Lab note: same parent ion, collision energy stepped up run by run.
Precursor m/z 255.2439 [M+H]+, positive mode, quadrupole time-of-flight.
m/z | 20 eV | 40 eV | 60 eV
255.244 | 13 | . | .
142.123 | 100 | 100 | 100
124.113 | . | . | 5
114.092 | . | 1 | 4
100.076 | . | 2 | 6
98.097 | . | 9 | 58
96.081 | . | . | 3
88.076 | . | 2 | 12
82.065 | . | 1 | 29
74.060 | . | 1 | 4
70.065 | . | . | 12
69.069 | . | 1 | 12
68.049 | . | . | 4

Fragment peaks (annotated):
142.123 C8H16NO+; 98.097 C6H12N+; 88.076 C4H10NO+; 82.065 C5H8N+; 70.065 C4H8N+; 69.069 C5H9+
What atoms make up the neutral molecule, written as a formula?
C15H30N2O
In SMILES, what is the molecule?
OCCN1CCC(CNC2CCCCCC2)CC1
